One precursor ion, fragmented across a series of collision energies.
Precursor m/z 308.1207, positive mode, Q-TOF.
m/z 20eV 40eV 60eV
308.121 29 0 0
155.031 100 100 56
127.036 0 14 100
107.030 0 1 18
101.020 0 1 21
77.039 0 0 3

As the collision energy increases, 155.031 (C8H5F2O+) gives way to 127.036 (C7H5F2+) as the dominant ion.
ADDUCT	[M+H]+
FRAGMENTS	155.031 C8H5F2O+; 127.036 C7H5F2+
FORMULA	C15H15F2N3O2
SMILES	Cc1noc(C2CCN(C(=O)c3cc(C)c(F)cc3F)C2)n1
